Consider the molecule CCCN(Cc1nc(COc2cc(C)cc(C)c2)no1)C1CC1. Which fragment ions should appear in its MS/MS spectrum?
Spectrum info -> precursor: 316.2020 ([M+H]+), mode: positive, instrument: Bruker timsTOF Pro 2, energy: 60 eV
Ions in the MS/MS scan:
+++ (30-100%): m/z 84.0812, 112.1127
++ (5-30%): m/z 70.0656, 77.0388, 79.0547, 105.0705
+ (0-5%): m/z 91.0546, 103.0549
